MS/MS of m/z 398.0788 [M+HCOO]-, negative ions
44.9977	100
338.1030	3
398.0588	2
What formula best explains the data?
C15H17Cl2N5O
Putative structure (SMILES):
Clc1ccc2c(c1Cl)OCCCC2NCc1nnnn1C1CC1
Compound:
8,9-dichloro-N-[(1-cyclopropyl-1H-1,2,3,4-tetrazol-5-yl)methyl]-2,3,4,5-tetrahydro-1-benzoxepin-5-amine
Instrument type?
Orbitrap ID-X
Collision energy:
NCE 20
